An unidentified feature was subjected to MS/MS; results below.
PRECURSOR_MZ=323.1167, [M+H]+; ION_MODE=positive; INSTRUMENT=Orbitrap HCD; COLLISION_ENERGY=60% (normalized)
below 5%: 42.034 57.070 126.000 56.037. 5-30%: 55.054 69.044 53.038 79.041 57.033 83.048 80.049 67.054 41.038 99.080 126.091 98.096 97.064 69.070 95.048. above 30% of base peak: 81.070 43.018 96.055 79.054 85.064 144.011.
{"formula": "C14H18N4O3S", "groups": "aniline nitrogen; sulfonamide; pyridine; pyrazole", "smiles": "n1cccc(S(=O)(=O)Nc2cnn(CC3CCCCO3)c2)c1"}
